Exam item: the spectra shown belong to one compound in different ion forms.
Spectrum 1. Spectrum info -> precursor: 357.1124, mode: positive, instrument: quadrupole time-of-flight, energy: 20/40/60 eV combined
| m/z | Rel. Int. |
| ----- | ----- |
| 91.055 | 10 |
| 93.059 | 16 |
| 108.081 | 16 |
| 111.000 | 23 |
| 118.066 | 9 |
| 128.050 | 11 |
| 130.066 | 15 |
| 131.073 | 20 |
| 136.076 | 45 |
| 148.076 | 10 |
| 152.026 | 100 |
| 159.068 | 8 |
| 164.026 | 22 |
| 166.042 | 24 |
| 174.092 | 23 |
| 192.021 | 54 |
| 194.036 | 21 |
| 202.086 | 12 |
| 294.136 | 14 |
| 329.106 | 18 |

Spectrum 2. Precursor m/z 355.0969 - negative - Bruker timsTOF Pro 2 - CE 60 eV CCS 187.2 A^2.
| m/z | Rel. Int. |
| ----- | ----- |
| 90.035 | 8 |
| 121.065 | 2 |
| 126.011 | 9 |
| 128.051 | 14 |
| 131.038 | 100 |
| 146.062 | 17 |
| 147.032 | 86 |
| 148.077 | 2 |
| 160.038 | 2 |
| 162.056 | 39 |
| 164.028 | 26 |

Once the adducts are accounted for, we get 356.1051 from 357.1124 as [M+H]+; 356.1042 from 355.0969 as [M-H]-.
Formula: C18H17ClN4O2
Fragments: from the [M-H]- precursor, 162.056 C9H8NO2-; 146.062 C9H8NO-; 128.051 C9H6N-; 90.035 C6H4N-
Smiles: CCc1ccc(O)c(NC(=O)c2nnn(-c3ccccc3Cl)c2C)c1
Name: 1-(2-chlorophenyl)-N-(5-ethyl-2-hydroxyphenyl)-5-methyl-1H-1,2,3-triazole-4-carboxamide
